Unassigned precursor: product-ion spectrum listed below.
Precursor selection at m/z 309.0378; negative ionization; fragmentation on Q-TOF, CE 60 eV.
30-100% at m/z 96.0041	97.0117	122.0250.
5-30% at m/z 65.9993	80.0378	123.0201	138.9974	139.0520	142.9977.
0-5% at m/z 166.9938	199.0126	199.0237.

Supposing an [M-H]- ion, M works out to 309.0378 + 1.0073 = 310.0451 Da.
82 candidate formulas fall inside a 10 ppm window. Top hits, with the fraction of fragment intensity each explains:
C13H14N2O3S2 +1.6 ppm, 100%
C10H15FN2O4S2 -2.1 ppm, 100%
C9H10F3N4O3P +2.6 ppm, 100%
Equal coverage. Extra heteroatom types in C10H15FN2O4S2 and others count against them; C13H14N2O3S2 stands (+1.6 ppm, RDBE 8).
Working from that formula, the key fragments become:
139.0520 C6H7N2O2-, loss of C7H6OS2
138.9974 C5H3N2OS-, loss of C8H10O2S
123.0201 C5H3N2O2-, loss of C8H10OS2
122.0250 C6H4NO2-, loss of C7H9NOS2
97.0117 C5H5S-, loss of C8H8N2O3S
96.0041 C5H4S-, loss of C8H9N2O3S
80.0378 C4H4N2-, loss of C9H9O3S2
The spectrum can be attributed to methyl 6-methyl-2-oxo-4-{[2-(thiophen-2-yl)ethyl]sulfanyl}-1,2-dihydropyrimidine-5-carboxylate, C13H14N2O3S2, COC(=O)c1c(SCCc2cccs2)nc(=O)[nH]c1C.
